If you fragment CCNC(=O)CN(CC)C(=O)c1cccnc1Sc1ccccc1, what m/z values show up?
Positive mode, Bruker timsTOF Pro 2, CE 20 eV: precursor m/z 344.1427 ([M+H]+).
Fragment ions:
```
'214.033' '100' [C12H8NOS+]
'299.085' '45' [C16H15N2O2S+]
'344.143' '31' [C18H22N3O2S+]
'271.090' '20' [C15H15N2OS+]
'216.030' '6'
'301.083' '3'
'266.096' '2' [C12H16N3O2S+]
```
Collision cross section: 182.2
